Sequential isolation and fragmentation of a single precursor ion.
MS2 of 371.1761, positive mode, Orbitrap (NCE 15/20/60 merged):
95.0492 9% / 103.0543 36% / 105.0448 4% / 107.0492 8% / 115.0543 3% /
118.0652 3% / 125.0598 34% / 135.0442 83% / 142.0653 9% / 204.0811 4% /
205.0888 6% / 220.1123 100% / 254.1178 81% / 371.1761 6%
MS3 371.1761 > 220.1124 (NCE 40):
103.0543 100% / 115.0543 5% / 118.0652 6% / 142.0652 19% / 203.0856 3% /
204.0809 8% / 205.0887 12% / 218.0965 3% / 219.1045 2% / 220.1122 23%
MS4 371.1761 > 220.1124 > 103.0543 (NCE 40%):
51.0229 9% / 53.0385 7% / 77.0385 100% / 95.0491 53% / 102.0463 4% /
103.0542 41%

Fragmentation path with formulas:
C24H23N2O2+ -(C8H9NO2)-> C16H14N+ -(C8H7N)-> C8H7+
ADDUCT: [M+H]+
FORMULA: C24H22N2O2
SMILES: COc1cccc(C(=O)NCC(c2ccccc2)c2c[nH]c3ccccc23)c1
